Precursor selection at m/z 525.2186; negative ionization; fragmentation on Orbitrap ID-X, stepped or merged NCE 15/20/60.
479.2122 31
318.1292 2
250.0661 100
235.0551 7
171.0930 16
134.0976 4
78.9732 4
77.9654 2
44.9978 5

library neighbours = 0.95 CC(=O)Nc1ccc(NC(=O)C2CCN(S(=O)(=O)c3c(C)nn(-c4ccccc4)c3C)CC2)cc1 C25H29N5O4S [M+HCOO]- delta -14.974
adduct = [M+HCOO]-
formula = C26H32N4O3S
name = 1-[(3,5-DIMETHYL-1-PHENYL-1H-PYRAZOL-4-YL)SULFONYL]-N-(2,4,6-TRIMETHYLPHENYL)PIPERIDINE-4-CARBOXAMIDE
smiles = Cc1cc(C)c(NC(=O)C2CCN(S(=O)(=O)c3c(C)nn(-c4ccccc4)c3C)CC2)c(C)c1
